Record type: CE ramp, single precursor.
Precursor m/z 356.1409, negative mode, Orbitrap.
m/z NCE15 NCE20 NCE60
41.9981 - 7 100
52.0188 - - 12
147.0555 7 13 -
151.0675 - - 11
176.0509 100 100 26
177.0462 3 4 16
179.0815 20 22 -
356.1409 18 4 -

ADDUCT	[M-H]-
FRAGMENTS	179.0815 C9H11N2O2-, 151.0675 C8H8FN2-, 147.0555 C8H7N2O-, 52.0188 C3H2N-, 41.9981 CNO-
FORMULA	C19H20FN3O3
SMILES	O=C(NCc1ccccc1OC)NC1CC(=O)N(c2cccc(F)c2)C1
